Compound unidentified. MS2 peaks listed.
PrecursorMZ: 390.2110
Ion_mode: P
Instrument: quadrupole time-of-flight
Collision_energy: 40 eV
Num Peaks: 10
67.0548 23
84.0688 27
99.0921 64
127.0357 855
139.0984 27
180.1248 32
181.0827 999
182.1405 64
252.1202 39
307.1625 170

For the [M+H]+ case the neutral comes to 390.2110 - 1.0073 = 389.2037 Da.
61 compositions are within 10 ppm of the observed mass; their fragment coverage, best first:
C17H26F3N5O2 -0.3 ppm, 100%
C15H31N7OS2 +1.5 ppm, 100%
C20H25F2N5O +2.6 ppm, 100%
The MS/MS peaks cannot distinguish C20H25F2N5O from C17H26F3N5O2. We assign C20H25F2N5O (+2.6 ppm error, RDBE 10).
The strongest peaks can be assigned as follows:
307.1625 C17H21F2N2O+, loss of C3H5N3
252.1202 C14H16F2NO+, loss of C6H10N4
182.1405 C8H16N5+, loss of C12H10F2O
181.0827 C11H11F2+, loss of C9H15N5O
180.1248 C8H14N5+, loss of C12H12F2O
127.0357 C7H5F2+, loss of C13H21N5O
99.0921 C5H11N2+, loss of C15H15F2N3O
For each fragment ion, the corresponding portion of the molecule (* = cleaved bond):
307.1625 *CN1CCN(C(=O)C2(c3cc(F)cc(F)c3)CCCC2)CC1
182.1405 *N1CCN(Cc2n[nH]c(C)n2)CC1
181.0827 *C1(c2cc(F)cc(F)c2)CCCC1
180.1248 *N1CCN(Cc2n[nH]c(C)n2)CC1
Annotation: Cc1nc(CN2CCN(C(=O)C3(c4cc(F)cc(F)c4)CCCC3)CC2)n[nH]1, C20H25F2N5O
